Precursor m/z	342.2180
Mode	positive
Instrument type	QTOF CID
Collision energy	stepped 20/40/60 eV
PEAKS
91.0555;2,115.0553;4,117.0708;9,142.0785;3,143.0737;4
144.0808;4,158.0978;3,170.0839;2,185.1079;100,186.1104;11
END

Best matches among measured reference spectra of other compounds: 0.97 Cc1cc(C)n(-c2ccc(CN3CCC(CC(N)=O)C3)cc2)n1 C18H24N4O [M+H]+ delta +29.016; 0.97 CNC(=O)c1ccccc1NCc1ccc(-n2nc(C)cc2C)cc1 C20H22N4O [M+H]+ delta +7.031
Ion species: [M+H]+
Neutral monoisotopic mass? 341.2103
MolecularFormula: C20H27N3O2
Fragment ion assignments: 185.1079 C12H13N2+; 144.0808 C10H10N+; 143.0737 C10H9N+; 142.0785 C11H10+; 117.0708 C9H9+; 115.0553 C9H7+
Notable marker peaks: 91.0555 = benzyl/tropylium
Substance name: rac-(2R,3R,6S)-1-{[4-(3,5-dimethyl-1H-pyrazol-1-yl)phenyl]methyl}-2,6-dimethylpiperidine-3-carboxylic acid
Output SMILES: Cc1cc(C)n(-c2ccc(CN3C(C)CCC(C(=O)O)C3C)cc2)n1
